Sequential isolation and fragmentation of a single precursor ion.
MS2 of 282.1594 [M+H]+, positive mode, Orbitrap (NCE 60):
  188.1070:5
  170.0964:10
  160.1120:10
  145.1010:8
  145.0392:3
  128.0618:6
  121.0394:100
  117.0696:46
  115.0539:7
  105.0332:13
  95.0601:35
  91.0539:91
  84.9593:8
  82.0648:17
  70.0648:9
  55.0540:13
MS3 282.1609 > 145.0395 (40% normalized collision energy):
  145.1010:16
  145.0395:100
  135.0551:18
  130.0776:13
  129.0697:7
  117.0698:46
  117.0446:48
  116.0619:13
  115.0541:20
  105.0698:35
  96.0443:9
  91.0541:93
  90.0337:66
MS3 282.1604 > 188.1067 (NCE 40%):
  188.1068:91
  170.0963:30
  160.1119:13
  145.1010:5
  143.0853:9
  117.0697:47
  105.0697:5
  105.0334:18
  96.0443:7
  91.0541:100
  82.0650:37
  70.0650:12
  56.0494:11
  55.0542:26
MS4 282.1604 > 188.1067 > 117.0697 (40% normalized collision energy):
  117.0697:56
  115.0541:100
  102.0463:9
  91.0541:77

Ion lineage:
C17H20N3O+ -(C9H15N)-> C8H5N2O+
C17H20N3O+ -(C5H6N2)-> C12H14NO+ -(C3H5NO)-> C9H9+
Formula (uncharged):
C17H19N3O
What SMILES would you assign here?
O=C(Nc1ccncc1)N1CCCCC1c1ccccc1
